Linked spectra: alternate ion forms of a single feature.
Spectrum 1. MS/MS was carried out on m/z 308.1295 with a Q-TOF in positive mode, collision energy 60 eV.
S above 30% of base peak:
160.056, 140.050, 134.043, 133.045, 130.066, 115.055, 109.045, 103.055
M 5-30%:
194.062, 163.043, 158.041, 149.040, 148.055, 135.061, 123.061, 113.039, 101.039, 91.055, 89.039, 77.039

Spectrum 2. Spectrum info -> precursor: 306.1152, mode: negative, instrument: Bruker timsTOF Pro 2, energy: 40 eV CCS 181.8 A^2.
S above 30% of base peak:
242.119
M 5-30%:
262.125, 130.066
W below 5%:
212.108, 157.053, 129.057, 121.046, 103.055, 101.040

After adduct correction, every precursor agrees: 307.1222 from 308.1295 as [M+H]+; 307.1225 from 306.1152 as [M-H]-.
Formula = C16H18FNO4
Fragments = from the [M-H]- precursor, 262.125 C15H17FNO2-, 242.119 C15H16NO2-, 130.066 C9H8N-, 103.055 C8H7-, 101.040 C8H5-
Smiles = O=C(O)c1cc2c(cc1F)CCN(C(=O)C1CCOCC1)C2
Name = 6-fluoro-2-(oxane-4-carbonyl)-1,2,3,4-tetrahydroisoquinoline-7-carboxylic acid
